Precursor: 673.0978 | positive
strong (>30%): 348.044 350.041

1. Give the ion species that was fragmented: [2M+Na]+
2. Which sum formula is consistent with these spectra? C15H16ClNO3S
3. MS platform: Bruker timsTOF Pro 2
4. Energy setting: 20 eV
5. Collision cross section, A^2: 249.0
